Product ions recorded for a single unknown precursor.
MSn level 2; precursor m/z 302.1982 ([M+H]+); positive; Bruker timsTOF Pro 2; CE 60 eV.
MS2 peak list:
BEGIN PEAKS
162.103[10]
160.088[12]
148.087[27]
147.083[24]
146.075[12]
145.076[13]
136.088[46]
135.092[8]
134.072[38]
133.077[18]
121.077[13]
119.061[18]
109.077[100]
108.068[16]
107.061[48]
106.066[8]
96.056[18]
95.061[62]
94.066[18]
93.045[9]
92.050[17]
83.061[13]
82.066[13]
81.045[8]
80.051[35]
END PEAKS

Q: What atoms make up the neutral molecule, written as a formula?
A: C16H23N5O
Q: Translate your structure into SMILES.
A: COCC1CN(c2nc(C)cnc2C)CC1c1cnn(C)c1
